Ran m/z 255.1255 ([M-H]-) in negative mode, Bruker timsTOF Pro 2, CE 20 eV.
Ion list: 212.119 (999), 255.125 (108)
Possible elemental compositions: C14H16N4O (+1.4 ppm), C14H24S2 (+3.3 ppm), C7H13FN10 (+7.4 ppm); 14 CHNOPSFCl formulas within 10 ppm
What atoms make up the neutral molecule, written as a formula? C14H16N4O
Product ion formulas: 212.119 C13H14N3-
Report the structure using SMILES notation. Cc1c(C2CC2)nn(-c2ccccc2)c1NC(N)=O
Identity: (3-cyclopropyl-4-methyl-1-phenyl-1H-pyrazol-5-yl)urea
